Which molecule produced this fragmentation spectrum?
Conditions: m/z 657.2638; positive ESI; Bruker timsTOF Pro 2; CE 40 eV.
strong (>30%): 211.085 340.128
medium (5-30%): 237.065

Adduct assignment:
[2M+Na]+
Which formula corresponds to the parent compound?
C16H19N3O4
Structure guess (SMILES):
Cn1c(=O)c(CNC(=O)NCCCC(=O)O)cc2ccccc21
